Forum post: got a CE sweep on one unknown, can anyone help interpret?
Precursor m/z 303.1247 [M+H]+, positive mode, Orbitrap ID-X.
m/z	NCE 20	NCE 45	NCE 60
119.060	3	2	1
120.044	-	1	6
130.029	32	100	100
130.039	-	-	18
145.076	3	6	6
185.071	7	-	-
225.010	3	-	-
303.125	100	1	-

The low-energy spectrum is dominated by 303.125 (C18H15N4O+), the high-energy spectrum by 130.029 (C8H4NO+).
1. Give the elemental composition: C18H14N4O
2. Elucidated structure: N#Cc1cccc(C(=O)N2CC(n3cnc4ccccc43)C2)c1
